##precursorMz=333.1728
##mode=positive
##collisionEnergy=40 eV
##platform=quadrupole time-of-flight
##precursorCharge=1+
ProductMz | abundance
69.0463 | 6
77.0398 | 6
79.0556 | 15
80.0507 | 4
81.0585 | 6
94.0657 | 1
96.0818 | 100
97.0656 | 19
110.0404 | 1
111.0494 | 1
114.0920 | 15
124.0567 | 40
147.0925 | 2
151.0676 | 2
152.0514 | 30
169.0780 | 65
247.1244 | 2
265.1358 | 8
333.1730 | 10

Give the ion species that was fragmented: [M+H]+
Identify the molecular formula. C17H21FN4O2
State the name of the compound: rac-3-(5-fluoropyridin-3-yl)-N-[(1R,2R)-2-hydroxy-4-[(1H-imidazol-1-yl)methyl]cyclopentyl]propanamide
Top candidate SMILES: O=C(CCc1cncc(F)c1)NC1CC(Cn2ccnc2)CC1O
